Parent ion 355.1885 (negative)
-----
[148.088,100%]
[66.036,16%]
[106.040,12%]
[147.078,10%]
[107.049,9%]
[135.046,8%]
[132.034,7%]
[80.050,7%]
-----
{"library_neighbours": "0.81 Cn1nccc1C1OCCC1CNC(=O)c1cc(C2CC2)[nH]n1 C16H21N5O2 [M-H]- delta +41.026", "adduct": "[M-H]-", "candidate_formulas": "C18H24N6O2 (-0.8 ppm), C16H34FO3PS (+2.1 ppm), C16H29N4O3P (-5.5 ppm), C10H29ClN10S (-7.9 ppm), C14H30ClFN4O3 (-9.2 ppm); 46 CHNOPSFCl formulas within 10 ppm", "formula": "C18H24N6O2", "smiles": "C1CC1c1n[nH]c(C2CCC(CNC(=O)c3cnccc3N(C)C)O2)n1", "name": "N-{[(2R,5S)-5-(3-cyclopropyl-1H-1,2,4-triazol-5-yl)oxolan-2-yl]methyl}-4-(dimethylamino)pyridine-3-carboxamide", "instrument": "Bruker timsTOF Pro 2", "collision_energy": "60 eV", "ccs": "193.5"}
